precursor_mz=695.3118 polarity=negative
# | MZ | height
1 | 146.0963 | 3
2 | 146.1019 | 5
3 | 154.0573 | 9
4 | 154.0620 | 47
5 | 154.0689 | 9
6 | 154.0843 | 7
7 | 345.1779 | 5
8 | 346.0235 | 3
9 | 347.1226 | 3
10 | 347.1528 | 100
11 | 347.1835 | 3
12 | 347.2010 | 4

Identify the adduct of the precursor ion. [2M-H]-
What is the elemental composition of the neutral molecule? C17H21FN4O3
Main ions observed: 347.1528 C17H20FN4O3-; 154.0620 C6H8N3O2-
Annotated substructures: ester; methoxy; urea; benzene ring; pyrazole; aryl fluoride
Suggested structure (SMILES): COC(=O)c1cc(NC(=O)NCC(C)(C)c2ccccc2F)n(C)n1
Instrument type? Bruker timsTOF Pro 2
CE: 40 eV
Collision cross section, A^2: 262.1
